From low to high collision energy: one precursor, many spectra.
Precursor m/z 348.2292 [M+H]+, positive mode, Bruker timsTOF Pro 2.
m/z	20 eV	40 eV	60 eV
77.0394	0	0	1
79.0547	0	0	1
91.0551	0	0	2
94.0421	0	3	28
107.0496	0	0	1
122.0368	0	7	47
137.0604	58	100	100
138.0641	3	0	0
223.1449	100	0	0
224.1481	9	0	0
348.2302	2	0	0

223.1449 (C12H19N2O2+) rules the low-energy spectrum, and 137.0604 (C8H9O2+) rules the high-energy one.
1. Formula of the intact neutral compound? C19H29N3O3
2. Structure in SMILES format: COc1ccc(CN2CCN(C(=O)NC3CCCCC3)CC2)cc1O
